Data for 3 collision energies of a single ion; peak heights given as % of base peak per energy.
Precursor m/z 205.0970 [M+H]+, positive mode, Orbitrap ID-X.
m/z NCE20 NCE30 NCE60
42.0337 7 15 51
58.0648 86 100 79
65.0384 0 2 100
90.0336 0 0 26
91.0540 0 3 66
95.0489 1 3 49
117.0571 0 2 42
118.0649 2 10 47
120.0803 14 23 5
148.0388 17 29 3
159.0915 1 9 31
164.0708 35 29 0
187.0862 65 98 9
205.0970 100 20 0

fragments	187.0862 C11H11N2O+; 164.0708 C9H10NO2+; 159.0915 C10H11N2+; 148.0388 C8H6NO2+; 120.0803 C8H10N+; 118.0649 C8H8N+; 117.0571 C8H7N+; 95.0489 C6H7O+
formula	C11H12N2O2
smiles	CC1=NN(c2ccc(C(=O)O)cc2)CC1
name	4-(3-methyl-4,5-dihydro-1H-pyrazol-1-yl)benzoic acid
